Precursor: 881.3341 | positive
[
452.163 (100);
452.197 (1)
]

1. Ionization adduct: [2M+Na]+
2. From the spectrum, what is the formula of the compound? C22H27N3O4S
3. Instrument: Bruker timsTOF Pro 2
4. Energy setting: 20 eV
5. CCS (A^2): 283.2
